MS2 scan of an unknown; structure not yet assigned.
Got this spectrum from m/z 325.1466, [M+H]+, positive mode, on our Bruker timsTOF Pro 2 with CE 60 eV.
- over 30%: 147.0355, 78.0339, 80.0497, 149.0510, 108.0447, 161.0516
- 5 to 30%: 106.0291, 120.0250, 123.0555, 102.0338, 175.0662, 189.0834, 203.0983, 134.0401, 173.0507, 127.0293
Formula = C18H17FN4O
Smiles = N#Cc1ccc(N2CCCC(NC(=O)c3cccnc3)C2)c(F)c1
